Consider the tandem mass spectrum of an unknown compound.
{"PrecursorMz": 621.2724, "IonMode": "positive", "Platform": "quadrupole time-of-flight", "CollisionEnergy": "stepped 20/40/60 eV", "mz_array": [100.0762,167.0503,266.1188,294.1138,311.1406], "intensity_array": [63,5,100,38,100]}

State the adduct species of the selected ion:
[2M+H]+
Determine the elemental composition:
C15H19FN2O4
Output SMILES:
c1cccc(OCCC(=O)N2CC(OC)CC2C(N)=O)c1F
